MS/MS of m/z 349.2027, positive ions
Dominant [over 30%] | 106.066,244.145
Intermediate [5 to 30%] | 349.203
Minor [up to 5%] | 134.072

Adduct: [M+H]+
Candidate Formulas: C13H26ClFN8 (+0.4 ppm), C21H24N4O (+1.2 ppm), C19H29N2O2P (-3.6 ppm), C18H34ClO2P (-8.8 ppm); 35 CHNOPSFCl formulas within 10 ppm
Formula: C21H24N4O
Smiles: O=C(CCC1CCC1)Nc1nc2ccccc2n1CCc1ccccn1
Instrument: Bruker timsTOF Pro 2
Collision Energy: 20 eV
Ccs: 187.0
